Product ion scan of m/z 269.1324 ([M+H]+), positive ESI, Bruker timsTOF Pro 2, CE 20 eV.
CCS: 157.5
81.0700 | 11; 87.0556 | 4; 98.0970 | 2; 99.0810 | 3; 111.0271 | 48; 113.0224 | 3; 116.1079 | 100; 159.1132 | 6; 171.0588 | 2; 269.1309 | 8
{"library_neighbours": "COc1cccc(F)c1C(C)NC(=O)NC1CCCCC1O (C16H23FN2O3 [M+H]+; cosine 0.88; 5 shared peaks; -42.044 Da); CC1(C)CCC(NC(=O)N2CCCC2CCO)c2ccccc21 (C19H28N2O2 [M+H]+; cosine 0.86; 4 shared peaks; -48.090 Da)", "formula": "C13H20N2O2S", "fragments": "159.1132 C7H15N2O2+; 116.1079 C6H14NO+; 111.0271 C6H7S+; 99.0810 C6H11O+; 87.0556 C3H7N2O+; 81.0700 C6H9+", "smiles": "C(C)(NC(=O)NC1(CO)CCCC1)c1cccs1"}
